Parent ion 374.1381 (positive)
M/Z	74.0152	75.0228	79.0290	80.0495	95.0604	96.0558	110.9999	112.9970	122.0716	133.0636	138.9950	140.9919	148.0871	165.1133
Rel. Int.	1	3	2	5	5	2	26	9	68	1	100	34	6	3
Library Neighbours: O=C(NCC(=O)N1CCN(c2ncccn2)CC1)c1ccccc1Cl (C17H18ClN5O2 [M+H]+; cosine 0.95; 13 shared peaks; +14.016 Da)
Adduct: [M+H]+
Candidate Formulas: C18H20ClN5O2 (+0.7 ppm), C17H20N5O3P (+1.2 ppm), C11H25ClN5O5P (+7.1 ppm); 91 CHNOPSFCl formulas within 10 ppm
Formula: C18H20ClN5O2
Fragments: 148.0871 C8H10N3+, 138.9950 C7H4ClO+, 122.0716 C6H8N3+, 110.9999 C6H4Cl+, 80.0495 C5H6N+
Smiles: CC(NC(=O)c1ccccc1Cl)C(=O)N1CCN(c2ncccn2)CC1
Instrument: Bruker timsTOF Pro 2
Collision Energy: 60 eV
Ccs: 177.9
